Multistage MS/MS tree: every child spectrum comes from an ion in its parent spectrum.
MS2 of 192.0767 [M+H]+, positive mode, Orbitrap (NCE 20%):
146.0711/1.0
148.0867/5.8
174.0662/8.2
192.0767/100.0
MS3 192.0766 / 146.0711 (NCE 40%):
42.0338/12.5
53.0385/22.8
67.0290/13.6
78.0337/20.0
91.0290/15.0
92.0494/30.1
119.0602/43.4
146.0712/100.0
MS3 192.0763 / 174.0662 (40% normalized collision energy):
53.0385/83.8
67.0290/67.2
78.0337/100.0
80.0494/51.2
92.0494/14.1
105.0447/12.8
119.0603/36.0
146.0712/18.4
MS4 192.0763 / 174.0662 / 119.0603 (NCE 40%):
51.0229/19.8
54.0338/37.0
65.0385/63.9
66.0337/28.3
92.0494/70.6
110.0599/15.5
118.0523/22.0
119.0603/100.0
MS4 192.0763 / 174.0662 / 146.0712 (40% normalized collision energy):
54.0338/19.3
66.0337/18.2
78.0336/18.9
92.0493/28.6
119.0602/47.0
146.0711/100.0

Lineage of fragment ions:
C9H10N3O2+, minus CH2O2 gives C8H8N3+
C9H10N3O2+, minus H2O gives C9H8N3O+, minus C2HNO gives C7H7N2+
C9H10N3O2+, minus H2O gives C9H8N3O+, minus CO gives C8H8N3+
1. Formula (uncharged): C9H9N3O2
2. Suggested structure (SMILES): Cc1cc(C)n2nc(C(=O)O)cc2n1
3. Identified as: 5,7-dimethylpyrazolo[1,5-a]pyrimidine-2-carboxylic acid
